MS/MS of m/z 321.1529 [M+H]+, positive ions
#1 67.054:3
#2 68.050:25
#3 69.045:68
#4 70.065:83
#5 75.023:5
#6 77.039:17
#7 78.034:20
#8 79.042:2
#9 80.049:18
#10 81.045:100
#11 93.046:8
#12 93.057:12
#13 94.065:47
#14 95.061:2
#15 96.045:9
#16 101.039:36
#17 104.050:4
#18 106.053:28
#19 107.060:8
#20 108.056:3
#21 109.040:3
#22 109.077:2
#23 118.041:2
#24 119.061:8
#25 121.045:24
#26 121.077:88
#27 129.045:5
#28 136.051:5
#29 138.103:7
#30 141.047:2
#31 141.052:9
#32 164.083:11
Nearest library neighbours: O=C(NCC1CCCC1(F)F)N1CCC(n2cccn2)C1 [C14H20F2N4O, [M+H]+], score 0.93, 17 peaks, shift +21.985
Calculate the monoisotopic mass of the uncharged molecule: 320.1449
Formula: C16H18F2N4O
Any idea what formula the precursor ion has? C16H19F2N4O+
Give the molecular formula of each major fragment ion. 101.039 C8H5+, 94.065 C6H8N+, 81.045 C4H5N2+, 70.065 C4H8N+, 69.045 C3H5N2+
What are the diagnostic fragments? 77.039 = phenyl, 70.065 = pyrrolinium (proline/pyrrolidine immonium)
Substructures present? urea, benzene ring, pyrrolidine, pyrazole, aryl fluoride
Give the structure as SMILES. O=C(NCCc1cc(F)ccc1F)N1CCC(n2cccn2)C1
Instrument: Bruker timsTOF Pro 2
CE: 60 eV
Collision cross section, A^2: 164.1
